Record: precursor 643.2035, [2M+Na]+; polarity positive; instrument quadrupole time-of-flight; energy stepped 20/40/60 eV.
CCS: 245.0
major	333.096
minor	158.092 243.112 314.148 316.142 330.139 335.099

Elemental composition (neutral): C16H14N4O3
MS2 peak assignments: 333.096 C16H14N4NaO3+
How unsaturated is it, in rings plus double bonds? 12
Substructure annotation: amide; benzene ring; pyridine
Top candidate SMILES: CCOc1ncccc1C(=O)Nc1ccc(-c2nnco2)cc1
Molecule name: 2-ethoxy-N-[4-(1,3,4-oxadiazol-2-yl)phenyl]pyridine-3-carboxamide
